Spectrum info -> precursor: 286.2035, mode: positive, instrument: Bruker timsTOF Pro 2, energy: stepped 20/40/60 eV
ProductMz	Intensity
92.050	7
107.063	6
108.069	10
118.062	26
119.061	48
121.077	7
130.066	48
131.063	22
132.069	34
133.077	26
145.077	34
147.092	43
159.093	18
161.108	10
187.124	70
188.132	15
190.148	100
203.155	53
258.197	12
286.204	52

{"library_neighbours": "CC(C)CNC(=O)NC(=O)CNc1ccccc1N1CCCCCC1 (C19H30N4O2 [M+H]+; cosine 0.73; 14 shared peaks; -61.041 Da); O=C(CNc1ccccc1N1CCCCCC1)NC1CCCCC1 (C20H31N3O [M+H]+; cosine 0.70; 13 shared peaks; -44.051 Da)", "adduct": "[M+H]+", "neutral_mass": "285.1953", "formula": "C16H23N5", "fragments": "203.155 C13H19N2+; 190.148 C12H18N2+; 187.124 C12H15N2+", "smiles": "Cn1nncc1CNc1ccccc1N1CCCCCC1"}
